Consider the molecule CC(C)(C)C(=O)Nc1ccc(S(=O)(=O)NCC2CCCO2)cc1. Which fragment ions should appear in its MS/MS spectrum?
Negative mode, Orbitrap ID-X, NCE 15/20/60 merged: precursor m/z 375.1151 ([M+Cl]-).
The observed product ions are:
122.024:8 150.019:2 175.099:18 176.107:26 181.991:6 191.094:5 339.138:100 375.115:9
